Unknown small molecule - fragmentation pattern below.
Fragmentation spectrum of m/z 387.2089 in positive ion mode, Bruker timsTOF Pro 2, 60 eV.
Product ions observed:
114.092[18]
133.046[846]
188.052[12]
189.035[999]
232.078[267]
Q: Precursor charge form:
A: [M+H]+
Q: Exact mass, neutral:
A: 386.2006
Q: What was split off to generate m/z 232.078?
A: C9H17NO
Q: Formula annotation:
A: C22H27FN2O3
Q: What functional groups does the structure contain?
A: amide, tertiary amine, benzene ring, morpholine, furan, aryl fluoride
Q: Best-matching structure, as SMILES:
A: O=C(c1ccc(-c2ccc(F)cc2)o1)N(CCN1CCOCC1)C1CCCC1
